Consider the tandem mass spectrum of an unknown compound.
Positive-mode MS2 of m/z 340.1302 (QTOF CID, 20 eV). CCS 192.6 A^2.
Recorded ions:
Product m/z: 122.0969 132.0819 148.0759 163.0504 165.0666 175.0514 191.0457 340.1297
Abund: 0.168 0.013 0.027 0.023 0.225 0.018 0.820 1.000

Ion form [M+H]+; neutral M computed as 340.1302 - 1.0073 = 339.1229.
Candidate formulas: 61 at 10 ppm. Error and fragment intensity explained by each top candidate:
C15H18FN3O5 -0.4 ppm, 100%
C11H17N9O2S +1.0 ppm, 100%
C18H17N3O4 +3.0 ppm, 100%
C13H18ClN7O2 +5.5 ppm, 100%
Fragment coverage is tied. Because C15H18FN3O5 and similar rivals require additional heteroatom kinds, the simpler C18H17N3O4 is chosen (+3.0 ppm; RDBE 12).
My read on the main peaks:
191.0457 C9H7N2O3+, loss of C9H11NO
165.0666 C8H9N2O2+, loss of C10H9NO2
122.0969 C8H12N+, loss of C10H6N2O4
These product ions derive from CCc1ccccc1NC(=O)C(=O)Nc1ccc2c(c1)oc(=O)n2C, molecular formula C18H17N3O4.
